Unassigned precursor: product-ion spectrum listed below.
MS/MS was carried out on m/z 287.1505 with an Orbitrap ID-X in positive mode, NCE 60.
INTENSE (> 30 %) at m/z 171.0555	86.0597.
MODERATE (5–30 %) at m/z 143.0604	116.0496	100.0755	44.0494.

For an [M+H]+ ion, the uncharged species has mass 287.1505 - 1.0073 = 286.1432 Da.
5 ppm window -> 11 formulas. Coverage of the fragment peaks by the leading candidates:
C7H20ClFN8O -0.1 ppm, 88%
C15H18N4O2 +0.9 ppm, 100%
C12H19FN4O3 -3.1 ppm, 30%
C10H19ClN8 +3.9 ppm, 61%
In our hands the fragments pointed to C15H18N4O2: +0.9 ppm, RDBE 9.
How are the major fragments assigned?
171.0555 C10H7N2O+, loss of C5H12N2O
143.0604 C9H7N2+, loss of C6H12N2O2
116.0496 C8H6N+, loss of C7H13N3O2
100.0755 C5H10NO+, loss of C10H9N3O
86.0597 C4H8NO+, loss of C11H11N3O
Explained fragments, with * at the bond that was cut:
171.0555 *C(=O)c1ccccc1-c1ncc[nH]1
143.0604 *c1ccccc1-c1ncc[nH]1
86.0597 *CCNC(C)=O
Structure: CC(=O)NCCN(C)C(=O)c1ccccc1-c1ncc[nH]1 (C15H18N4O2).
